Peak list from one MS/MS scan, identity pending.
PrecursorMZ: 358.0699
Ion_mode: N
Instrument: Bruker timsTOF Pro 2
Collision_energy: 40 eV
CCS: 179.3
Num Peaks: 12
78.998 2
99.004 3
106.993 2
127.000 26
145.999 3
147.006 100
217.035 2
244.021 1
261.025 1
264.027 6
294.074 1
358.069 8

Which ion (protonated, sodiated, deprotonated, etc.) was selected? [M-H]-. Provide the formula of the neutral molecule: C19H12F3NO3. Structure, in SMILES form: O=C(Nc1ccccc1Oc1ccccc1)c1cc(F)c(F)c(O)c1F.
